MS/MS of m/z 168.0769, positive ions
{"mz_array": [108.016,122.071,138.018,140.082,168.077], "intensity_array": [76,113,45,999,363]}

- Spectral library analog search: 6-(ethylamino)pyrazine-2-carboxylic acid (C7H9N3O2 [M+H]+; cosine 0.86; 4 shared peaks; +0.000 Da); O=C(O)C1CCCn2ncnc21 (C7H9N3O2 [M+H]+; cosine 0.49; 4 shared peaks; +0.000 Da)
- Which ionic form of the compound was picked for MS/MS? [M+H]+
- Neutral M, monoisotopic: 167.0695
- Formulas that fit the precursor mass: C7H9N3O2 (+0.9 ppm)
- MolecularFormula: C7H9N3O2
- Give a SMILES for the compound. O=C(O)Cc1nc(C2CC2)n[nH]1
- Which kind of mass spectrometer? Orbitrap ID-X
- CE: 20% (normalized)
